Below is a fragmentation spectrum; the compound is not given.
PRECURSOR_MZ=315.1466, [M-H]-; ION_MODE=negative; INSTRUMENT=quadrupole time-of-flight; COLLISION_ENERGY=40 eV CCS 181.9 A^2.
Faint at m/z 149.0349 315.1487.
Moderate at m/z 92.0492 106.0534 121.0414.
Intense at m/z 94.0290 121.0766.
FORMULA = C16H20N4O3
SMILES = CC1Cc2c(nn(C)c2C(=O)NCc2ccc(O)nc2)C(C)O1
